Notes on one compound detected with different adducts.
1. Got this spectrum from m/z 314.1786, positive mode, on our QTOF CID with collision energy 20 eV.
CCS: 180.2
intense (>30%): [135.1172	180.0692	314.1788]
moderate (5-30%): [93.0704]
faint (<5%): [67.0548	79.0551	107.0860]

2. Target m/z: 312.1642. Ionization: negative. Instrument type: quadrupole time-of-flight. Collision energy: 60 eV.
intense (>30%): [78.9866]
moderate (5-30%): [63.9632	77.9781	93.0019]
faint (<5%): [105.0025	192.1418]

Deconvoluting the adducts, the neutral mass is 313.1713 from 314.1786 as [M+H]+; 313.1715 from 312.1642 as [M-H]-.
Identify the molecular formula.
C16H27NO3S
Key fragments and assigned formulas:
from the [M-H]- precursor, 93.0019 C2H5O2S-, 78.9866 CH3O2S-, 77.9781 CH2O2S-, 63.9632 O2S-
Deduced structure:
CC(C)CS(=O)(=O)CC(=O)NC1CC2CC1C1CCCC21
